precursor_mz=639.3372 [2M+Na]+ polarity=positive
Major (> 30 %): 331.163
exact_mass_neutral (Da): 308.1736. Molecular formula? C16H24N2O4. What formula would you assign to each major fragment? 331.163 C16H24N2NaO4+. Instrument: Bruker timsTOF Pro 2. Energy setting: stepped 20/40/60 eV. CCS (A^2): 249.2.
